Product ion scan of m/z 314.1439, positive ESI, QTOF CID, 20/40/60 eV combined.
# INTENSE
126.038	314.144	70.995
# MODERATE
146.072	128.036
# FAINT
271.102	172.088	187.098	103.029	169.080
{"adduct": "[M+H]+", "formula": "C16H19N5S", "smiles": "CCc1nc(CN2CCN(c3cc(C#N)ccn3)CC2)cs1"}
